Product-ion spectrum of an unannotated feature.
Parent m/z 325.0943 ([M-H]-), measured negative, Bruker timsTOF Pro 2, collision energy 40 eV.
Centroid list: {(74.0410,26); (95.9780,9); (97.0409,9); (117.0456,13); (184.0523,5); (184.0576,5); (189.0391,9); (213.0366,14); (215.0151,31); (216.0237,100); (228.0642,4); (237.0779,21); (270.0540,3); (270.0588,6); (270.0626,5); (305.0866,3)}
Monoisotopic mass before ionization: 326.1013
Looking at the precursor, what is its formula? C14H15F2N4OS-
Which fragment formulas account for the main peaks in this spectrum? 237.0779 C13H9N4O-; 216.0237 C10H6N3OS-; 74.0410 C3H5FN-
m/z 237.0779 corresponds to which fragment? C13H9N4O-
Going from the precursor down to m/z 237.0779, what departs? CH6F2S
What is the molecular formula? C14H16F2N4OS
In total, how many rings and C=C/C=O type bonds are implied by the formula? 8
Which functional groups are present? urea; thioether; benzene ring; pyrazole
Give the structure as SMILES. CSc1cnn(-c2ccccc2)c1NC(=O)N(C)CC(F)F
